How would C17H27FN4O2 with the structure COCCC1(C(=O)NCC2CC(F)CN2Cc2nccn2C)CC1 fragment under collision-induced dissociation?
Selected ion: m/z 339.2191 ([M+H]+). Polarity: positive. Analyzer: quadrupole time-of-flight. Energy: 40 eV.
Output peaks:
85.0652 107 C5H9O+
94.0655 29 C6H8N+
95.0609 999 C5H7N2+
127.0761 116 C7H11O2+
196.1249 24 C10H15FN3+
257.1662 23 C13H22FN2O2+
CCS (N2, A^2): 175.4
